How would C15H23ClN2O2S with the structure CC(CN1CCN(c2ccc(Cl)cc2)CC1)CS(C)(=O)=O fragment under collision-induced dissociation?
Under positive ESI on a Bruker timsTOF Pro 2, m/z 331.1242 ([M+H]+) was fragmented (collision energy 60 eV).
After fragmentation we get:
tall (over 30%): 81.0015 [CH5O2S+] / 118.0664 [C8H8N+] / 138.0114 [C7H5ClN+] / 154.0428 [C8H9ClN+] / 166.0428 [C9H9ClN+]
medium (5 to 30%): 111.0007 / 117.0581 [C8H7N+] / 139.0194 / 140.0260 [C7H7ClN+] / 179.0381 [C9H8ClN2+] / 194.0614
short (up to 5%): 125.0168 / 130.0661 [C9H8N+] / 132.0813 [C9H10N+] / 159.0921 [C10H11N2+] / 193.0534 [C10H10ClN2+]
